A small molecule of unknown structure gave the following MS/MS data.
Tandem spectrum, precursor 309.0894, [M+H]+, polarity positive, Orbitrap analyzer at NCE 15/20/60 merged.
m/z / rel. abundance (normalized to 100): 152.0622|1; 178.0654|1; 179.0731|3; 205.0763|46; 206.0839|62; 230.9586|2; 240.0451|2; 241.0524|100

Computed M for [M+H]+: 309.0894 - 1.0073 = 308.0821
Candidates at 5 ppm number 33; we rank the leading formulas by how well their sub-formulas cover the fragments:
C15H9FN6O -0.2 ppm, 99%
C8H17N6O3PS +0.3 ppm, 99%
C7H11ClF2N10 -1.1 ppm, 99%
C17H13ClN4 -2.4 ppm, 99%
Parsimony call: C17H13ClN4 (-2.4 ppm, RDBE 13) beats C15H9FN6O, which covers the fragments equally but needs more heteroatom kinds.
Key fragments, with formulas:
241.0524 C14H10ClN2+, loss of C3H4N2
206.0839 C14H10N2+, loss of C3H4ClN2
205.0763 C14H9N2+, loss of C3H5ClN2
Possible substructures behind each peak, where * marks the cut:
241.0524 *C(c1cccc(Cl)c1)c1ccc2nc[nH]c2c1
206.0839 *c1cccc(C(*)c2ccc3nc[nH]c3c2)c1
205.0763 *c1cccc(C(*)c2ccc3nc[nH]c3c2)c1
Identified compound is Liarozole; C17H13ClN4; Clc1cccc(C(c2ccc3nc[nH]c3c2)n2ccnc2)c1
